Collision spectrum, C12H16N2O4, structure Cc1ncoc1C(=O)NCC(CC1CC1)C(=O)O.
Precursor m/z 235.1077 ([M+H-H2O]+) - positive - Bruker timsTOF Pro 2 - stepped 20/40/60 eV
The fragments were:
235.109 ... 9 = C12H15N2O3+
162.056 ... 4 = C9H8NO2+
146.024 ... 16 = C8H4NO2+
139.052 ... 3 = C6H7N2O2+
127.050 ... 4 = C5H7N2O2+
110.025 ... 100 = C5H4NO2+
109.066 ... 23 = C7H9O+
106.030 ... 5 = C6H4NO+
101.025 ... 11 = C4H5O3+
82.029 ... 33 = C4H4NO+
81.070 ... 49 = C6H9+
79.055 ... 15 = C6H7+
77.039 ... 5 = C6H5+
